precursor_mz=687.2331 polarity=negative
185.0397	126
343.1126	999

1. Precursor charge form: [2M-H]-
2. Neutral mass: 344.1195
3. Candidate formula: C18H20N2O3S
4. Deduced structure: NS(=O)(=O)Cc1cccc(NC(=O)CC2CCc3ccccc32)c1
5. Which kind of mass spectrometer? Bruker timsTOF Pro 2
6. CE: 40 eV
7. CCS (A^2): 254.1
